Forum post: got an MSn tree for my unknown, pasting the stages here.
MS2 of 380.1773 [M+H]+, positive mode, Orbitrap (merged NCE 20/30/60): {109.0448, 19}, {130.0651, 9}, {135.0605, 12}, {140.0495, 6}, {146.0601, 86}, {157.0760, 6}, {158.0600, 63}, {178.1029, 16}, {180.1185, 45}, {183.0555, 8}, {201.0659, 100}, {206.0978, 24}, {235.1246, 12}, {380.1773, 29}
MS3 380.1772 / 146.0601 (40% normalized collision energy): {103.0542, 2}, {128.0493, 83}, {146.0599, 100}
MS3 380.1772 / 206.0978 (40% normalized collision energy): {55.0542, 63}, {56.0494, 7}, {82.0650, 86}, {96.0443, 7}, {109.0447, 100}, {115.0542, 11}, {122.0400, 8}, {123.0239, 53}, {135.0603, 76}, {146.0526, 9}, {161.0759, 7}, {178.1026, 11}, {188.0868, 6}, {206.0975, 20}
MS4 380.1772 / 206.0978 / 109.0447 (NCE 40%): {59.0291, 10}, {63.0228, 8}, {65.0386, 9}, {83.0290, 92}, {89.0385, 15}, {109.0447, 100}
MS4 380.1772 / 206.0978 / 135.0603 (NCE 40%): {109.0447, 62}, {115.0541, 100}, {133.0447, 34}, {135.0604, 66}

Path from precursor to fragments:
C22H23FN3O2+, minus C13H15FN2O gives C9H8NO+
C22H23FN3O2+, minus C10H10N2O gives C12H13FNO+, minus C5H7NO gives C7H6F+
C22H23FN3O2+, minus C10H10N2O gives C12H13FNO+, minus C3H5NO gives C9H8F+
Provide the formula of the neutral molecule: C22H22FN3O2. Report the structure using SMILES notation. O=C(NCc1c[nH]c(=O)c2ccccc12)N1CCCCC1c1ccc(F)cc1.
